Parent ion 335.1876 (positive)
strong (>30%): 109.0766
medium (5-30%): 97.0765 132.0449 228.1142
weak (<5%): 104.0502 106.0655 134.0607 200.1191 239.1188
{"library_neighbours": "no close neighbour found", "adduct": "[M+H]+", "candidate_formulas": "C9H25ClF2N8O (-1.4 ppm), C10H23FN10S (-2.6 ppm), C19H27ClN2O (-2.6 ppm), C20H22N4O (+2.9 ppm), C16H30O5S (-3.2 ppm); 31 CHNOPSFCl formulas within 10 ppm", "formula": "C20H22N4O", "precursor_ion": "C20H23N4O+", "rdbe": "12", "smiles": "Cc1nn(C)cc1CNc1cccc(C(=O)N(C)c2ccccc2)c1", "instrument": "Bruker timsTOF Pro 2", "collision_energy": "40 eV", "ccs": "178.0"}
